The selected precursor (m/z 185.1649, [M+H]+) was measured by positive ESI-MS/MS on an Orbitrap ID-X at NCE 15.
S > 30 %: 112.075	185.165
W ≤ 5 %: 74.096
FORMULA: C10H20N2O
FRAGMENTS: 112.075 C6H10NO+
SMILES: CCC(C)NC(=O)C1CCNCC1
